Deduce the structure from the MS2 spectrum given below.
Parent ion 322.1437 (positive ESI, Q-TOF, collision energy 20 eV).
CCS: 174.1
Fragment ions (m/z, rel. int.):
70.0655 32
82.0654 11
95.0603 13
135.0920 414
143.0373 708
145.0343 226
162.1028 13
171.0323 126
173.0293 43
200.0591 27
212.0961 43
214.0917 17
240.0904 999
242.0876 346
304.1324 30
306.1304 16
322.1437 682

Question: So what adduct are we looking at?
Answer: [M+H]+
Question: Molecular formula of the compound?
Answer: C15H20ClN5O
Question: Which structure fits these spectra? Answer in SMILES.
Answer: Cc1nn(CC(=O)N2CCCC2c2cnn(C)c2)c(C)c1Cl
